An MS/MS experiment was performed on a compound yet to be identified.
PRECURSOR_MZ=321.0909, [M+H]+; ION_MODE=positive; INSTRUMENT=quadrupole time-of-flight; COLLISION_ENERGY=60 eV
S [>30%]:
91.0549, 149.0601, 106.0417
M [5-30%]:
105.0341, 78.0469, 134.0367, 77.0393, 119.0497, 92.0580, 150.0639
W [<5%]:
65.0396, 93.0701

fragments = 149.0601 C9H9O2+, 134.0367 C8H6O2+, 119.0497 C8H7O+, 106.0417 C7H6O+, 105.0341 C7H5O+, 91.0549 C7H7+, 78.0469 C6H6+, 77.0393 C6H5+
formula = C15H16N2O4S
smiles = c1(OC)cc(C)ccc1C(=O)NC(C)c1ncc(C(=O)O)s1
